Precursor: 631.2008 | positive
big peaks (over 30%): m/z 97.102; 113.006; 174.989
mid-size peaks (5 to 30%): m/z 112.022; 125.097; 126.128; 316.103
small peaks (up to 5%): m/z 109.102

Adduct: [2M+H]+
Formula: C14H21NO3S2
Fragments: 316.103 C14H22NO3S2+; 174.989 C6H7O2S2+; 125.097 C8H13O+; 112.022 C5H6NS+; 97.102 C7H13+
Smiles: CC1CCC(C(=O)NCc2ccc(S(C)(=O)=O)s2)CC1
Instrument: Bruker timsTOF Pro 2
Collision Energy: 60 eV
Ccs: 233.9
